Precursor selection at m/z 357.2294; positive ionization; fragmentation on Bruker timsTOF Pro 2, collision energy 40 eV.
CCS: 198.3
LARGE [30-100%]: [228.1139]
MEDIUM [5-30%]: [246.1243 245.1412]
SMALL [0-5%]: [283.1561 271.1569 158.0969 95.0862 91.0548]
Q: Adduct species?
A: [M+H]+
Q: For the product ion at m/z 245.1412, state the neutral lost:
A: C7H12O
Q: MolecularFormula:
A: C20H28N4O2
Q: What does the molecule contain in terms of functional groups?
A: amide; benzene ring
Q: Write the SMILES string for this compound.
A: c1(-n2nc(C(=O)NC3CCOC(C)(C)C3)nc2C)ccccc1C(C)C
Q: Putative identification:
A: N-(2,2-dimethyloxan-4-yl)-5-methyl-1-[2-(propan-2-yl)phenyl]-1H-1,2,4-triazole-3-carboxamide
